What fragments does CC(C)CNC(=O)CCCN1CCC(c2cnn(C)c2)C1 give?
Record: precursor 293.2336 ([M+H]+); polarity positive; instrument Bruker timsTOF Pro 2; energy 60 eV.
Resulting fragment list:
+ (≤ 5 %) | 70.0659	93.0579	94.0662	98.0608	108.0815	119.0616
++ (5–30 %) | 95.0615	135.0921	142.1230
+++ (> 30 %) | 86.0609
Collision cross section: 181.3
